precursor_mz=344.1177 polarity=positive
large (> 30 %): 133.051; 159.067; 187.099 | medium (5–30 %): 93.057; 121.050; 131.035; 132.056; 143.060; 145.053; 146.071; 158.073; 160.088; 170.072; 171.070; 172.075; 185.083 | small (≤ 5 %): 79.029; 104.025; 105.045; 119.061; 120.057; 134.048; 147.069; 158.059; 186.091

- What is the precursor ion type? [M+H]+
- Exact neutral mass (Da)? 343.1103
- Provide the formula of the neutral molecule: C16H17N5O2S
- For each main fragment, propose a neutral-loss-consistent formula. 187.099 C10H11N4+, 159.067 C8H7N4+, 133.051 C6H5N4+
- Compound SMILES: N#Cc1nccnc1N1CCCC(S(=O)(=O)Nc2ccccc2)C1
- Name: 1-(3-cyanopyrazin-2-yl)-N-phenylpiperidine-3-sulfonamide
- Instrument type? Bruker timsTOF Pro 2
- CE: 40 eV
- CCS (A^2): 176.2
